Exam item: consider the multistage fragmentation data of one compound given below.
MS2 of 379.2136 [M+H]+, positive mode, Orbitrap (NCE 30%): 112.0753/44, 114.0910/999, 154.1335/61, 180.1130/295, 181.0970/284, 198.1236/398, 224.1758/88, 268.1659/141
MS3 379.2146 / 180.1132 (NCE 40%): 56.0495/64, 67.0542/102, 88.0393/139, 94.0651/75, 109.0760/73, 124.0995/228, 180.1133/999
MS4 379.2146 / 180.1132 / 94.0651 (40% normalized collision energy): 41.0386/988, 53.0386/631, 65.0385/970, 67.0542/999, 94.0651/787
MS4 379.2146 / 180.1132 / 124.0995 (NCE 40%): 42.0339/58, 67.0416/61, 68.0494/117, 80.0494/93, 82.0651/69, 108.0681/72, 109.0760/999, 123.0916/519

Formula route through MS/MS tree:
C19H28FN4O3+, minus C10H14FNO2 gives C9H14N3O+, minus C3H6N2O gives C6H8N+
C19H28FN4O3+, minus C10H14FNO2 gives C9H14N3O+, minus C2H2NO gives C7H12N2+
1. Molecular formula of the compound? C19H27FN4O3
2. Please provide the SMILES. CC(C)C(=O)NCCNC(=O)C1CCCN(C(=O)Nc2ccccc2F)C1
